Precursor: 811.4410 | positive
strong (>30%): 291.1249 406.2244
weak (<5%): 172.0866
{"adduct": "[2M+H]+", "formula": "C23H27N5O2", "precursor_ion": "C46H55N10O4+", "fragments": "406.2244 C23H28N5O2+; 291.1249 C17H15N4O+", "smiles": "Cc1cc(CNc2ccc(C(=O)N3CC(C)OC(C)C3)cc2)ccc1-n1cncn1", "instrument": "Bruker timsTOF Pro 2", "collision_energy": "20/40/60 eV combined", "ccs": "285.4"}
